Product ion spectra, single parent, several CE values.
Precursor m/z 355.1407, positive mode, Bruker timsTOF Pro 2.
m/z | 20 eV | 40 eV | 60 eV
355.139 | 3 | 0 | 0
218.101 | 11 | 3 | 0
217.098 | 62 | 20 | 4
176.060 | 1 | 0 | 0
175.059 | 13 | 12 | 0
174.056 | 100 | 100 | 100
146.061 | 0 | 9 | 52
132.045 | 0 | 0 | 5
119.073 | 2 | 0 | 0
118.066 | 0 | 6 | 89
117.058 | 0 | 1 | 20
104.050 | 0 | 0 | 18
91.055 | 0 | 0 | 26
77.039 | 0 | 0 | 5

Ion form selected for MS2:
[M+H]+
Which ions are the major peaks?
217.098 C12H13N2O2+; 174.056 C10H8NO2+; 146.061 C9H8NO+; 118.066 C8H8N+; 117.058 C8H7N+; 104.050 C7H6N+; 91.055 C7H7+
Candidate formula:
C18H18N4O4
Write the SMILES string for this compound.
O=C1CCc2cc(C(=O)NCCNc3ccccc3[N+](=O)[O-])ccc2N1
